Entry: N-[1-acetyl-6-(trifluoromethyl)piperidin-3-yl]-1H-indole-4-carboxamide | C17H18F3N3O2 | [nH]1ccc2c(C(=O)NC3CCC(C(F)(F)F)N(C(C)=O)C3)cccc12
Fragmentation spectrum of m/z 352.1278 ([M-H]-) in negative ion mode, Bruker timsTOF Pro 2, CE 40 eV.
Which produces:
     mass  I(rel) %       Ion
=============================
  116.050        96    C8H6N-
  141.045        43   C9H5N2-
  159.056        48  C9H7N2O-
  240.114        62 C14H14N3O-
  270.105        16 C15H13FN3O-
  282.124         7 C16H16N3O2-
  290.109         7 C15H14F2N3O-
  292.110         8 C17H14N3O2-
  310.117        70 C15H15F3N3O-
  332.121         7 C17H16F2N3O2-
  352.127       100 C17H17F3N3O2-
CCS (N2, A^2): 209.5
